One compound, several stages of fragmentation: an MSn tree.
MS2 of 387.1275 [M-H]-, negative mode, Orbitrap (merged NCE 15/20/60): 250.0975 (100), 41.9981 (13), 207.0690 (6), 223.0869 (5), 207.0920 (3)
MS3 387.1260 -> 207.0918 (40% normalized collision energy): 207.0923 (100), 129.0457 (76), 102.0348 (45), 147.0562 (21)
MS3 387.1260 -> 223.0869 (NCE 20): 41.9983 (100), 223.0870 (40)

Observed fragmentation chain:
C22H16FN4O2- -(C8H5FN2O2)-> C14H11N2-
C22H16FN4O2- -(C8H5FN2O)-> C14H11N2O-
Q: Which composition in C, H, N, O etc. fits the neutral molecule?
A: C22H17FN4O2
Q: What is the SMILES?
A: O=C(Nc1ccccc1F)NC1N=C(c2ccccc2)c2ccccc2NC1=O
